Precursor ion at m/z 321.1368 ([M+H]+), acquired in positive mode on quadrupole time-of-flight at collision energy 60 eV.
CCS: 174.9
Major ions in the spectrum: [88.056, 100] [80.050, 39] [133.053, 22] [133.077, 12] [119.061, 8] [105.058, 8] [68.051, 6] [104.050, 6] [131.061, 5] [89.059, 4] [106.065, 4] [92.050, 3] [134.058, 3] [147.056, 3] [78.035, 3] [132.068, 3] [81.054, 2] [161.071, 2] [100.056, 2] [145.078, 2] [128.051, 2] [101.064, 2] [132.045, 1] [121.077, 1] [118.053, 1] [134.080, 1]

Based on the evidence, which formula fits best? C15H17FN4O3. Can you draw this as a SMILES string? NC(=O)C1CC(F)CN1CC(=O)N1CC(=O)Nc2ccccc21.
